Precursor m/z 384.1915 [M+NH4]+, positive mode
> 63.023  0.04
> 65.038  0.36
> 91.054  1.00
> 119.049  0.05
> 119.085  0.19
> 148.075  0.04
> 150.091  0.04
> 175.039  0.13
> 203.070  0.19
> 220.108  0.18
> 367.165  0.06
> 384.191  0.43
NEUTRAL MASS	366.1580
CANDIDATE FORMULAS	C19H24F2N2OS (-0.2 ppm), C21H22N2O4 (-0.8 ppm), C9H22F4N8OS (+0.9 ppm), C18H23FN2O5 (-3.9 ppm); 40 CHNOPSFCl formulas within 5 ppm
FORMULA	C21H22N2O4
SMILES	c1cc(N(C)C(C)=O)ccc1NC(=O)c1c(C)oc2ccc(OCC)cc12
NAME	5-ETHOXY-2-METHYL-N-[4-(N-METHYLACETAMIDO)PHENYL]-1-BENZOFURAN-3-CARBOXAMIDE
INSTRUMENT	Orbitrap ID-X, MSn scans merged into one pseudo-MS2
COLLISION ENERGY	merged NCE 20/40/45/60
